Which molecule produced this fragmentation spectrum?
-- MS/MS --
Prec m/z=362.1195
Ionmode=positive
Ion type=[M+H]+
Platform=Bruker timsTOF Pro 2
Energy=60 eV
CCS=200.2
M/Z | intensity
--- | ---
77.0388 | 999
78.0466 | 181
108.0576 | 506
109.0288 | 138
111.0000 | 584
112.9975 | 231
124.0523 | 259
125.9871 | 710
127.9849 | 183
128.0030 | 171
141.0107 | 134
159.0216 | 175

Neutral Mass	361.1115
Precursor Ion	C16H25ClNO4S+
Fragments	111.0000 C6H4Cl+; 78.0466 C6H6+; 77.0388 C6H5+
Diagnostic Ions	77.0388 = phenyl
Formula	C16H24ClNO4S
Rdbe	5
Groups	methoxy, sulfonamide, benzene ring, aryl chloride
Smiles	CCN(C1CCCCC1)S(=O)(=O)c1cc(OC)c(Cl)cc1OC
